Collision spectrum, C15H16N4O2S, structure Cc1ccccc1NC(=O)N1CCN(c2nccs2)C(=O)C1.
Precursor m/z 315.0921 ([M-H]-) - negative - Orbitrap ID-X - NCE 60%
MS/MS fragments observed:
30-100% | 99.0016 [C3H3N2S-] 41.9980 [CNO-]
5-30% | 106.0656 [C7H8N-] 92.0248 [C4H2N3-] 124.0508 [C5H6N3O-] 70.0292 [C3H4NO-] 97.9938 [C3H2N2S-] 189.0657 [C10H9N2O2-] 148.0508 65.0139 [C3HN2-] 164.0168 182.0382 [C7H8N3OS-] 82.0291 [C4H4NO-] 136.0217 159.0920 [C10H11N2-] 71.9909
